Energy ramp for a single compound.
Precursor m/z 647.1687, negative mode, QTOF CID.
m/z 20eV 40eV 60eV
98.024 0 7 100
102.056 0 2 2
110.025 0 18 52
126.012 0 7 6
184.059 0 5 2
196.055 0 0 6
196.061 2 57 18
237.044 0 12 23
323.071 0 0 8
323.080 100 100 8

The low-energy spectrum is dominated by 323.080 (C15H16ClN2O4-), the high-energy spectrum by 98.024 (C4H4NO2-).
Question: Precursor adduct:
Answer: [2M-H]-
Question: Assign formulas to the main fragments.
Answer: 323.080 C15H16ClN2O4-, 237.044 C11H10ClN2O2-, 196.061 C9H10NO4-, 110.025 C5H4NO2-, 98.024 C4H4NO2-
Question: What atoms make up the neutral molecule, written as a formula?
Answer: C15H17ClN2O4
Question: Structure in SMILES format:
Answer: CC(CNC(=O)C1CC(=O)N(c2ccccc2Cl)C1)C(=O)O
Question: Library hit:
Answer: 3-{[1-(2-chlorophenyl)-5-oxopyrrolidin-3-yl]formamido}-2-methylpropanoic acid
